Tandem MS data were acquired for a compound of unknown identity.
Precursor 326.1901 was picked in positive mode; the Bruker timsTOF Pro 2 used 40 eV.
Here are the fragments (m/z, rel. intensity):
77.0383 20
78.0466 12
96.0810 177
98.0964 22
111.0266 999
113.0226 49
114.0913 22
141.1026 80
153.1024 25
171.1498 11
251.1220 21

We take [M+H]+, so the intact neutral weighs 326.1901 - 1.0073 = 325.1828 Da.
The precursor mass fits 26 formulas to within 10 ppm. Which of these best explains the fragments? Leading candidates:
C16H27N3O2S +1.3 ppm, 100%
C9H24FN9OS +6.1 ppm, 95%
C12H23N9S +9.6 ppm, 87%
The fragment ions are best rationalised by C16H27N3O2S (delta +1.3 ppm, RDBE 5).
Assigned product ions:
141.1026 C7H13N2O+, loss of C9H15NOS
111.0266 C6H7S+, loss of C10H21N3O2
96.0810 C6H10N+, loss of C10H18N2O2S
Fragment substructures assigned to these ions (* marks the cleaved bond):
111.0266 *Cc1ccc(C)s1
96.0810 *CN1CCC(*)C1C
Answer: C16H27N3O2S, Cc1ccc(CNC(=O)CN2CCC(N(C)CCO)C2C)s1
